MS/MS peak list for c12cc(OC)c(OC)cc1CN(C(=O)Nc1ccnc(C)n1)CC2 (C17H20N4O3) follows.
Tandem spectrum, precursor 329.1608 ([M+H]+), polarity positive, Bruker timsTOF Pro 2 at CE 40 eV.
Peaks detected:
220.098: 324 (C12H14NO3+) | 205.074: 670 | 204.067: 199 (C11H10NO3+) | 194.118: 95 (C11H16NO2+) | 190.051: 243 (C10H8NO3+) | 189.079: 567 | 188.071: 140 (C11H10NO2+) | 187.064: 178 | 177.092: 128 (C11H13O2+) | 176.072: 325 (C10H10NO2+) | 174.056: 88 (C10H8NO2+) | 165.092: 228 (C10H13O2+) | 162.056: 94 (C9H8NO2+) | 160.077: 104 (C10H10NO+) | 136.052: 999 (C6H6N3O+)
